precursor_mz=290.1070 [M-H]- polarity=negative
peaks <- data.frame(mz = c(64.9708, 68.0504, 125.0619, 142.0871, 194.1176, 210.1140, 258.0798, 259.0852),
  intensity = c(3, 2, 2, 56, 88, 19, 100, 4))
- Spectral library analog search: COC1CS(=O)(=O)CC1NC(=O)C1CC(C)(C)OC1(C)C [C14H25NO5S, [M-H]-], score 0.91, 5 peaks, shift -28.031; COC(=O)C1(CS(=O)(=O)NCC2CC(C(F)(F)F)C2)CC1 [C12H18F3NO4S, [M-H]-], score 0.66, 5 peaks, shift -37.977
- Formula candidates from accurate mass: C12H21NO5S (+0.8 ppm), C14H18N3O2P (+2.1 ppm), C13H22FNOS2 (+5.5 ppm), C11H22N3O2PS (-9.5 ppm); 29 CHNOPSFCl formulas within 10 ppm
- Top-ranked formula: C12H21NO5S
- Report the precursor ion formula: C12H20NO5S-
- Report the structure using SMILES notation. COC1CS(=O)(=O)CC1NC(=O)C1CCOC(C)C1
- Instrument: Bruker timsTOF Pro 2
- CE: stepped 20/40 eV
- CCS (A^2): 165.4
